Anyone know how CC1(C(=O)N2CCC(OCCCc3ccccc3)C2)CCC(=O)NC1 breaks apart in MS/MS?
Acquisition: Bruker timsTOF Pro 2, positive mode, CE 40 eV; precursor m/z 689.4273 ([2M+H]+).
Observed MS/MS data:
above 30% of base peak: 345.2176 | 5-30%: 206.1548,316.1915
